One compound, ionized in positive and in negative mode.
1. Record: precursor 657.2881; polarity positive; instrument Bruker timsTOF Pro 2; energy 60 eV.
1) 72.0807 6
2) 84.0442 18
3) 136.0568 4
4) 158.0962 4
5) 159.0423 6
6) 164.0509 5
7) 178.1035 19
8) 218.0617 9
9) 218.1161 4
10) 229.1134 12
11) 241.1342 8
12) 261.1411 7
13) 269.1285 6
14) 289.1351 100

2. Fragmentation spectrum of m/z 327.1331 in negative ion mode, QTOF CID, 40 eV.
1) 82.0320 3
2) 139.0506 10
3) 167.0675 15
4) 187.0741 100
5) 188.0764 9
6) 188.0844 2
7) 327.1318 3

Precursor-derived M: 328.1404 from 657.2881 as [2M+H]+; 328.1404 from 327.1331 as [M-H]-.
Q: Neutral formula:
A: C16H19F3N2O2
Q: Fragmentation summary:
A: from the [M-H]- precursor, 187.0741 C10H10F3-, 167.0675 C10H9F2-, 139.0506 C6H7N2O2-
Q: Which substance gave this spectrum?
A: N-{2-methyl-2-[3-(trifluoromethyl)phenyl]propyl}-5-oxopyrrolidine-2-carboxamide
Q: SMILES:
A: N1C(=O)CCC1C(=O)NCC(C)(C)c1cccc(C(F)(F)F)c1
